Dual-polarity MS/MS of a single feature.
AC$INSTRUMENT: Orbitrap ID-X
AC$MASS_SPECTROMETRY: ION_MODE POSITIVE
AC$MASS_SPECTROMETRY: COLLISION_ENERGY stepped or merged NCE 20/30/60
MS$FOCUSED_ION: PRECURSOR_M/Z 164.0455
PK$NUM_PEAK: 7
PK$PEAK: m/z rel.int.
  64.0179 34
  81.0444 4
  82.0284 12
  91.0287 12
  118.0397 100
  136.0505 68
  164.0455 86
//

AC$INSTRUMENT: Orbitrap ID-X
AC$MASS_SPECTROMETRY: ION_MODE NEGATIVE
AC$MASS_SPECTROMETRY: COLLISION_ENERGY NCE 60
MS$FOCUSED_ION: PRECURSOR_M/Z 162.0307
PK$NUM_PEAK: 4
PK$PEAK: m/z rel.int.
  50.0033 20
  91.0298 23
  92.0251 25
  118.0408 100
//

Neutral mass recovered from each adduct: 163.0382 from 164.0455 as [M+H]+; 163.0380 from 162.0307 as [M-H]-.
formula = C7H5N3O2
fragments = from the [M-H]- precursor, 118.0408 C6H4N3-
smiles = O=C(O)c1ncnc2[nH]ccc12
name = 7H-PYRROLO[2,3-D]PYRIMIDINE-4-CARBOXYLIC ACID
